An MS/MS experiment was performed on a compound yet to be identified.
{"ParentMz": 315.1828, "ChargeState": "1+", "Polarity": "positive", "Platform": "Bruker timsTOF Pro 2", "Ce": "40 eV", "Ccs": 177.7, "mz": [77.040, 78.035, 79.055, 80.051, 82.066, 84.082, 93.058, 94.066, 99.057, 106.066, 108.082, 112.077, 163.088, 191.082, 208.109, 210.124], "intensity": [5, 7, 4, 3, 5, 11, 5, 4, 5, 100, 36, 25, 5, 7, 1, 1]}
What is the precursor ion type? [M+H]+. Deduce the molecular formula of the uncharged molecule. C17H22N4O2. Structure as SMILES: Cc1cc(NC(=O)C2CCN(C(C)c3cccnc3)CC2)no1.
